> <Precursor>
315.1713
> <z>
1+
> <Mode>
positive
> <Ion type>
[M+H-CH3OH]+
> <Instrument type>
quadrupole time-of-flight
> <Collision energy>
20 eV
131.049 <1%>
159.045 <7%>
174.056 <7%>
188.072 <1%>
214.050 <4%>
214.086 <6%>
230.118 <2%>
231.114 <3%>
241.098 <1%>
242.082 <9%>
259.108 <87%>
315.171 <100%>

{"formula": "C19H26N2O4", "smiles": "CCN(CC(=O)NC(C)(C)C)C(=O)c1oc2ccccc2c1COC"}
